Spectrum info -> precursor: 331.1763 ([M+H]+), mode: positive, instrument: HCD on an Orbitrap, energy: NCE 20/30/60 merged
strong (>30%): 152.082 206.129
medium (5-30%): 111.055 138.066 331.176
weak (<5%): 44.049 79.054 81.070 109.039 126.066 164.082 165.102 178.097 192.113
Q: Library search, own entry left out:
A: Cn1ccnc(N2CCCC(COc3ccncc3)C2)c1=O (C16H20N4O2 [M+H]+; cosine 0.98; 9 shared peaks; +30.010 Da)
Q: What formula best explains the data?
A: C17H22N4O3
Q: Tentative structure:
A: COc1cc(N2CCCC(COc3cccc(OC)n3)C2)ncn1
